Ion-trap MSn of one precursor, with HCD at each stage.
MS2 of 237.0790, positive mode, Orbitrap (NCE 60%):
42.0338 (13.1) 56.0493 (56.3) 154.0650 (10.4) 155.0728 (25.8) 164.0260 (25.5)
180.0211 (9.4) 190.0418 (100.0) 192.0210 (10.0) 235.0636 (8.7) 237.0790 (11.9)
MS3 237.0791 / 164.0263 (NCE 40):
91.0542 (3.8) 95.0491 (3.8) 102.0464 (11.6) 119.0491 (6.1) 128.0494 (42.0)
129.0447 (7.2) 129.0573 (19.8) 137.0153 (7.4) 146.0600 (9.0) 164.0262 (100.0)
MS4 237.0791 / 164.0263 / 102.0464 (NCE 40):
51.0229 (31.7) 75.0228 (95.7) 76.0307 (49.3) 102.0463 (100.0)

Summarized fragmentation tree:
C12H14ClN2O+, minus C3H7NO gives C9H7ClN+, minus CHClN gives C8H6+
1. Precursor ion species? [M+H]+
2. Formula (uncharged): C12H13ClN2O
3. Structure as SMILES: N1CCC2(CC1)C(=O)Nc1cc(Cl)ccc12
